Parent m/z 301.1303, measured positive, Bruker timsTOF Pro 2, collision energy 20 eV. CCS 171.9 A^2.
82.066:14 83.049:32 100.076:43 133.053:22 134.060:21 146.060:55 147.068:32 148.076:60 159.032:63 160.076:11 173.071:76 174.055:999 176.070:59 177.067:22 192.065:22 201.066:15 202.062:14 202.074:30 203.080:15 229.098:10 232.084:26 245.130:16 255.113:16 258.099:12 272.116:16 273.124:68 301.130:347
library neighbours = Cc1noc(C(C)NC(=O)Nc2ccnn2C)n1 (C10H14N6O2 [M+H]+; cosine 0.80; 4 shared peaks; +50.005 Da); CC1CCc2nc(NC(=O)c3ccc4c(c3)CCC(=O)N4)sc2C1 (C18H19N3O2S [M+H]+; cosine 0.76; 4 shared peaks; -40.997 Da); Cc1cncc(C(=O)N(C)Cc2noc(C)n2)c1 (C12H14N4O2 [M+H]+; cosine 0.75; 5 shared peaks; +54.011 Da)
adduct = [M+H]+
candidate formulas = C14H24Cl2F2 (+2.4 ppm), C15H16N4O3 (+2.6 ppm), C14H21ClN2O3 (-3.5 ppm), C15H24O2S2 (+4.2 ppm), C12H20ClF3N2O (+4.7 ppm); 37 CHNOPSFCl formulas within 10 ppm
formula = C15H16N4O3
groups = amide, methoxy, benzene ring, morpholine
smiles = c1c(C(=O)N2C3COCC2C3)nnn1-c1cccc(OC)c1
name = 6-[1-(3-methoxyphenyl)-1H-1,2,3-triazole-4-carbonyl]-3-oxa-6-azabicyclo[3.1.1]heptane
